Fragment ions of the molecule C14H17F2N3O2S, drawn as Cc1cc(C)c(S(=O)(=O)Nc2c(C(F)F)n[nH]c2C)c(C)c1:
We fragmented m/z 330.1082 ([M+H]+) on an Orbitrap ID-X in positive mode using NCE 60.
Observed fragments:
mz,intensity,formula
42.0337,15,
59.0163,36,
70.0522,6,
70.0647,3,
78.0146,4,
79.0221,8,
86.0270,6,
91.0538,3,
105.0694,10,C8H9+
106.0333,100,
106.0646,5,
106.0772,7,
119.0851,3,C9H11+
126.0455,3,
134.0598,4,
139.0573,4,C8H11S+
146.0522,2,C5H6F2N3+
158.0962,4,
182.0959,2,
211.1102,3,
